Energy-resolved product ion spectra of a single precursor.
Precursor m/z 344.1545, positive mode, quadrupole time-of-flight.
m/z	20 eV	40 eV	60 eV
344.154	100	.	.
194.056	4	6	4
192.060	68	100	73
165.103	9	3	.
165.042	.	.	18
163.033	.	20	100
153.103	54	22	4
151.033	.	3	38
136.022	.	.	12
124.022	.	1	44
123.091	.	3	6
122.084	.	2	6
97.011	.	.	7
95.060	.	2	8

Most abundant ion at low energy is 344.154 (C17H22N5OS+); at high energy it is 163.033 (C8H7N2S+).
ADDUCT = [M+H]+
FRAGMENTS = 192.060 C9H10N3S+; 163.033 C8H7N2S+; 153.103 C8H13N2O+; 151.033 C7H7N2S+
FORMULA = C17H21N5OS
SMILES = Cc1nc(NCC2CCOC2c2ccnn2C)c2c(C)csc2n1
